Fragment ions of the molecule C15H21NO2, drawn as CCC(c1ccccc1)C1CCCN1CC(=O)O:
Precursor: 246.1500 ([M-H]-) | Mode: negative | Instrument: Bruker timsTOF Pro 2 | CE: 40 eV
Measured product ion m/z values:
{"x": [74.026, 98.026, 119.087, 126.056, 156.057], "abundance": [0.06, 0.08, 0.03, 1.00, 0.03], "ion": ["C2H4NO2-", "C4H4NO2-", "C9H11-", "C6H8NO2-", ""]}
Ion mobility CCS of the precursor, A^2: 164.9
